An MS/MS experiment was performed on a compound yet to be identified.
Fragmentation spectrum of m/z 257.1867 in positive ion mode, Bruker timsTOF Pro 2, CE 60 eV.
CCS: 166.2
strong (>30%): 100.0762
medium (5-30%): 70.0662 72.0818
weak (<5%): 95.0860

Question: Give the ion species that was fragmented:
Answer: [M+H]+
Question: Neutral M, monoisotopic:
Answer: 256.1787
Question: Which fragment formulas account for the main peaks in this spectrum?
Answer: 100.0762 C5H10NO+, 72.0818 C4H10N+, 70.0662 C4H8N+
Question: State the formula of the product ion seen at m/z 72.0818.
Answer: C4H10N+
Question: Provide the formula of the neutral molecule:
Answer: C13H24N2O3
Question: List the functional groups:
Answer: amide; alcohol; tertiary amine; morpholine
Question: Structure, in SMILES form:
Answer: O=C(CN1CCOCC1)NCC1(O)CCCCC1
